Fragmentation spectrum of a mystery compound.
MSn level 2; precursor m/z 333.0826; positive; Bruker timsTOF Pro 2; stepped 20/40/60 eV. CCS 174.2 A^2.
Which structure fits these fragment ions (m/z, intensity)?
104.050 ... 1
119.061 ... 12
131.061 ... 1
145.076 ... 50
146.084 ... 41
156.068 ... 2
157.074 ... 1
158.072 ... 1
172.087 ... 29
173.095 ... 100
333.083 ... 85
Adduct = [M+H]+
Neutral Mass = 332.0743
Precursor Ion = C15H14FN4O2S+
Formula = C15H13FN4O2S
Smiles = c1ncc(S(=O)(=O)Nc2cccc(-c3nccn3C)c2)cc1F
Name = 5-fluoro-N-[3-(1-methyl-1H-imidazol-2-yl)phenyl]pyridine-3-sulfonamide
